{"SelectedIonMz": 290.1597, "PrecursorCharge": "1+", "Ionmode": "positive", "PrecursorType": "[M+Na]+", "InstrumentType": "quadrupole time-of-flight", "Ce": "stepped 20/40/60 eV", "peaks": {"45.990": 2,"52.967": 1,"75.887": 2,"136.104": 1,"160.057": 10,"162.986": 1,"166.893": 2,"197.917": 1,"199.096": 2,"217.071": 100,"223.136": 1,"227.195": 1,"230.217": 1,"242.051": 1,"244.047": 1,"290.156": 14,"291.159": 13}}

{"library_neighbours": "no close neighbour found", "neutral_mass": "267.1695", "candidate_formulas": "C9H22FN5O3 (-0.7 ppm), C10H26N3O3P (-2.6 ppm), C12H21N5O2 (+3.6 ppm), C9H25N5O2S (-9.0 ppm), C7H19F2N9 (-10.0 ppm); 8 CHNOPSFCl formulas within 10 ppm", "formula": "C12H21N5O2", "neutral_losses": "C4H11N (diethylamine) to 217.071", "groups": "methoxy, urea, pyrimidine", "name": "1-[4-(dimethylamino)-6-methoxypyrimidin-5-yl]-3,3-diethylurea", "smiles": "N(C)(C)c1ncnc(OC)c1NC(=O)N(CC)CC"}
